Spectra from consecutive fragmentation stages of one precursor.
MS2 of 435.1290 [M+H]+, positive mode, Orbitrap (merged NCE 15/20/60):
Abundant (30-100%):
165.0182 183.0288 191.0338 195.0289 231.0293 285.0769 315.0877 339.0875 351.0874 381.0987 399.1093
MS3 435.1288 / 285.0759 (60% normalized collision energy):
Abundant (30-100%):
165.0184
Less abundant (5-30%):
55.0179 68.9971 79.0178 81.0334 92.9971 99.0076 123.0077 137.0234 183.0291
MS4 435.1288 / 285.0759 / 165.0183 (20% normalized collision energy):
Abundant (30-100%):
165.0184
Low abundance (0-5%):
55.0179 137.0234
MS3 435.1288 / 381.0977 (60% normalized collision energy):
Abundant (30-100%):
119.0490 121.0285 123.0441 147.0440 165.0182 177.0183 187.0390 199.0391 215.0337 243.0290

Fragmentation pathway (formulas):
C21H23O10+, minus C5H10O5 gives C16H13O5+, minus C8H8O gives C8H5O4+
C21H23O10+, minus H6O3 gives C21H17O7+
formula	C21H22O10
smiles	O1C(CO)C(O)C(O)C(O)C1c1c(O)cc2c(c1O)C(=O)CC(c1ccc(O)cc1)O2
name	Naringenin-6-C-glucoside
